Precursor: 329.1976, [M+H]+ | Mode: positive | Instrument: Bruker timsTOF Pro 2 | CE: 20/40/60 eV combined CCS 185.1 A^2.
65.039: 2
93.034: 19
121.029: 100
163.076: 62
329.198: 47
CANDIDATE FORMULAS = C18H24N4O2 (+1.2 ppm), C13H24F4N4O (+5.2 ppm), C12H26F2N4O4 (-5.8 ppm); 31 CHNOPSFCl formulas within 10 ppm
FORMULA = C18H24N4O2
SMILES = CCCOc1ccc(C(=O)N2CCCC(c3nncn3C)C2)cc1
